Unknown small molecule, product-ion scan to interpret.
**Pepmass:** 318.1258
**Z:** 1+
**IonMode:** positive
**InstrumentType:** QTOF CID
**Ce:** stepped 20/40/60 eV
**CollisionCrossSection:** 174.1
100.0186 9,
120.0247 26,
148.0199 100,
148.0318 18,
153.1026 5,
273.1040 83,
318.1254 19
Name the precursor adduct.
[M+H]+
Elemental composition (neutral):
C16H16FN3O3
Translate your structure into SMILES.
N#Cc1cc(C(=O)N2CC3COCCC3(C(N)=O)C2)ccc1F
Proposed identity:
(3aR,7aR)-2-(3-cyano-4-fluorobenzoyl)-octahydropyrano[3,4-c]pyrrole-7a-carboxamide
